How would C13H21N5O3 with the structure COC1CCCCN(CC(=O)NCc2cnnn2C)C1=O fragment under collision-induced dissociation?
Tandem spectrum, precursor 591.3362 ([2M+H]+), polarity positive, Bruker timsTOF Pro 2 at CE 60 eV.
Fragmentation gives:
        mz  abundance        Ion
    91.056         25
    96.083         39    C6H10N+
    98.094         31
   128.108        100   C7H14NO+
   129.111         55
   141.103         37  C7H13N2O+
   156.102         71  C8H14NO2+
   224.009          4
